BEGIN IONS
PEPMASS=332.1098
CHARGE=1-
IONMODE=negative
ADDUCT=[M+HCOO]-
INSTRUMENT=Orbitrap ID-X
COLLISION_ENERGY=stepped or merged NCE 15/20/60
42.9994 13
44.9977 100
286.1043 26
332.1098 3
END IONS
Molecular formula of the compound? C18H14BNO2. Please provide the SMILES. OB(O)c1ccc(-n2c3ccccc3c3ccccc32)cc1.
